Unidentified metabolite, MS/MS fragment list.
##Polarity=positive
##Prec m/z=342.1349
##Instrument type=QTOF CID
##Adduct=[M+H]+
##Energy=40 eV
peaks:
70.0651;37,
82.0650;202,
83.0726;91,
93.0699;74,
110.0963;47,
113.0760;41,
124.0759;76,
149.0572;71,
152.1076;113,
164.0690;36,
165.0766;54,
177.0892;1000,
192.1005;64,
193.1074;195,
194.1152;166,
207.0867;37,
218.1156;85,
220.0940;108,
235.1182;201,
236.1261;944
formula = C14H22F3NO3S
groups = amide, piperidine, pyrrolidine, trifluoromethyl
smiles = CC(C)S(=O)(=O)CC(=O)N1C2CCC1CC(CC(F)(F)F)C2
